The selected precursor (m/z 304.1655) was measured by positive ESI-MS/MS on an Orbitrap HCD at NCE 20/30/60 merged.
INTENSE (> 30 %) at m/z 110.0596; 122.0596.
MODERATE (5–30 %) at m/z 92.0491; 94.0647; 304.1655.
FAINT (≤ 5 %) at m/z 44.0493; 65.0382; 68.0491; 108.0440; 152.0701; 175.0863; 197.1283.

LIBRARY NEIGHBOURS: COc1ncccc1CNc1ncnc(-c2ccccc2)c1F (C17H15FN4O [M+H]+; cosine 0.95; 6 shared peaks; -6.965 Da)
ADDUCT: [M+H]+
FORMULA: C16H21N3O3
FRAGMENTS: 122.0596 C7H8NO+, 110.0596 C6H8NO+, 94.0647 C6H8N+, 92.0491 C6H6N+
NAME: 3-(3,5-DIMETHYL-1,2-OXAZOL-4-YL)-N-[(2-METHOXYPYRIDIN-3-YL)METHYL]-N-METHYLPROPANAMIDE
SMILES: COc1ncccc1CN(C)C(=O)CCc1c(C)noc1C
